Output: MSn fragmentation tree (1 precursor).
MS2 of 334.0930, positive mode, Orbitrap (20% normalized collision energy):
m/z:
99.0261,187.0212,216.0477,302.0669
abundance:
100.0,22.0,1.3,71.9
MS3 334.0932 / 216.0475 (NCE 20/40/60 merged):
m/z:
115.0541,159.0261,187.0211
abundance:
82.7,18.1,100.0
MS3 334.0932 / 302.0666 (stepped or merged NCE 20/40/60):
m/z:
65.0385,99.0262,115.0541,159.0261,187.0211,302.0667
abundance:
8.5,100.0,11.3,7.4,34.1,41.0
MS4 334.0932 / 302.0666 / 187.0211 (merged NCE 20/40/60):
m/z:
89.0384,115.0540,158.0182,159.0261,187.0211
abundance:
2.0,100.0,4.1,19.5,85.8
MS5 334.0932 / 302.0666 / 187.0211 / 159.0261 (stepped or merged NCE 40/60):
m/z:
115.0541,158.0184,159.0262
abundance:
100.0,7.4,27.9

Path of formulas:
C17H20NO2S2+, minus C5H10OS gives C12H10NOS+
C17H20NO2S2+, minus CH4O gives C16H16NOS2+, minus C5H9NS gives C11H7OS+, minus CO gives C10H7S+
Q: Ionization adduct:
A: [M+H]+
Q: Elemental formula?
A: C17H19NO2S2
Q: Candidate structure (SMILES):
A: COC1(CNC(=O)c2ccc(-c3ccsc3)cc2)CCSC1
